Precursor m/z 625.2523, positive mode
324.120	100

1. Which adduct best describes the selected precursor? [2M+Na]+
2. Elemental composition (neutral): C17H19NO4
3. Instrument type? Bruker timsTOF Pro 2
4. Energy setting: 20 eV
5. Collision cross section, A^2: 242.1
